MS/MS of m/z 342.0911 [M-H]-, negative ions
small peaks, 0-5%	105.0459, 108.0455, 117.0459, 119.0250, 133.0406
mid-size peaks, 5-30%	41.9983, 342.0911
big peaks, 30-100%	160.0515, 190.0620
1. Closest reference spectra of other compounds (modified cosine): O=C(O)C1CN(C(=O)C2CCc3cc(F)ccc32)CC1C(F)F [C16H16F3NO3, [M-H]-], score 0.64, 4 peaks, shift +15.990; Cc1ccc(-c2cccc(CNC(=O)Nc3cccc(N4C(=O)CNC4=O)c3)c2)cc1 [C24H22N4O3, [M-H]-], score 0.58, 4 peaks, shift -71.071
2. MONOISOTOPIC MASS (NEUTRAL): 343.0991
3. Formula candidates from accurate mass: C14H21ClF3NOS (-0.2 ppm), C17H17N3O3S (-2.0 ppm), C10H23ClN5O2PS (-4.3 ppm); 43 CHNOPSFCl formulas within 5 ppm
4. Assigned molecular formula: C17H17N3O3S
5. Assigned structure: Cc1ccc(CCc2nc(-c3cc4c([nH]c3=O)CCOC4)no2)s1
6. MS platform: Orbitrap ID-X, MSn scans merged into one pseudo-MS2
7. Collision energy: stepped or merged NCE 20/30/40/60
